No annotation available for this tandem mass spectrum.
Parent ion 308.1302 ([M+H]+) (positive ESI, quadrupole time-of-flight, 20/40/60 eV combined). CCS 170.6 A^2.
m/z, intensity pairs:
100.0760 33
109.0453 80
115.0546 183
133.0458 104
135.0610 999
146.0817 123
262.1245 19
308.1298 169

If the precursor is [M+H]+, then M = 308.1302 - 1.0073 = 307.1229 Da.
Considering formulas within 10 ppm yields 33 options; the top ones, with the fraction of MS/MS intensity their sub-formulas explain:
C7H20F2N5O4P +2.7 ppm, 95%
C16H18FNO4 +3.1 ppm, 100%
C14H15F2N5O -5.0 ppm, 92%
Fragment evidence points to C16H18FNO4; deviation +3.1 ppm, 8 rings plus double bonds.
Which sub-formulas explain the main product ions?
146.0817 C6H12NO3+, loss of C10H7FO
135.0610 C9H8F+, loss of C7H11NO4
133.0458 C9H6F+, loss of C7H13NO4
115.0546 C9H7+, loss of C7H12FNO4
109.0453 C7H6F+, loss of C9H13NO4; fluorobenzyl
100.0760 C5H10NO+, loss of C11H9FO3; methylene-morpholinium
Interpreted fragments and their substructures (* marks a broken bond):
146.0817 *N1CC(C)OC(C(=O)O)C1
135.0610 *C1CCc2cc(F)ccc21
133.0458 *C1CCc2cc(F)ccc21
115.0546 *c1ccc2c(c1)CCC2*
These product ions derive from CC1CN(C(=O)C2CCc3cc(F)ccc32)CC(C(=O)O)O1, molecular formula C16H18FNO4.
